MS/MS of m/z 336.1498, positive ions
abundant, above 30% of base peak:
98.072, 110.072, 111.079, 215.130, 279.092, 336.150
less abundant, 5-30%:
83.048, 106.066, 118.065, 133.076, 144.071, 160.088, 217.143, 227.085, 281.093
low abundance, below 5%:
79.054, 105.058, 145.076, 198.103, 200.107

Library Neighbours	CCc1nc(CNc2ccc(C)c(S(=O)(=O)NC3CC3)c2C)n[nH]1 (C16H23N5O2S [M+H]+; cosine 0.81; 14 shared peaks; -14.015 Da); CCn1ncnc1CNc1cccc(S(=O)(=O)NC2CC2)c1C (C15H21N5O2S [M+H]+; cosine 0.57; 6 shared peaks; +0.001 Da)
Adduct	[M+H]+
Neutral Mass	335.1416
Formula	C15H21N5O2S
Fragments	279.092 C12H15N4O2S+, 227.085 C10H15N2O2S+, 217.143 C12H17N4+, 215.130 C12H15N4+, 118.065 C8H8N+, 110.072 C5H8N3+, 106.066 C7H8N+, 98.072 C4H8N3+
Smiles	CCc1nc(CNc2cccc(S(=O)(=O)NC3CC3)c2C)n[nH]1
Instrument	Bruker timsTOF Pro 2
Collision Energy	20/40/60 eV combined
Ccs	172.8
